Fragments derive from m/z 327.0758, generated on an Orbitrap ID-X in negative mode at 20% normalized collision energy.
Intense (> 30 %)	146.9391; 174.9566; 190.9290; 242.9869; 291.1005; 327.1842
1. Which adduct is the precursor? [M+Cl]-
2. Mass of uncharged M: 292.1059
3. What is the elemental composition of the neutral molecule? C14H16N2O5
4. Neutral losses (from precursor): ClH (hydrogen chloride) to 291.1005
5. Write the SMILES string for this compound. COc1ccc(NC(C)=O)c(NC(=O)C2CC2C(=O)O)c1
